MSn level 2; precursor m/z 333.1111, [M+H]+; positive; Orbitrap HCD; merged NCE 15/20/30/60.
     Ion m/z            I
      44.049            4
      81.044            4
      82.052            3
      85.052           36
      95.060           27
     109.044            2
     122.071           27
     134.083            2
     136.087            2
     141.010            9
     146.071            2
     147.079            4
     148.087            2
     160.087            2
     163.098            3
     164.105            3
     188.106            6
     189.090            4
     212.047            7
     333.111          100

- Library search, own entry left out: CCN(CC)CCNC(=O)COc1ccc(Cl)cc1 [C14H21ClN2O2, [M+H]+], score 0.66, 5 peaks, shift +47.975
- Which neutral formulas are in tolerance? C16H17ClN4O2 (-0.5 ppm), C8H19Cl2FN8O (-1.4 ppm), C19H18F2OS (-2.5 ppm); 40 CHNOPSFCl formulas within 5 ppm
- MolecularFormula: C16H17ClN4O2
- Tentative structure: Cc1cc2n(CCNC(=O)COc3ccc(Cl)cc3)ccn2n1
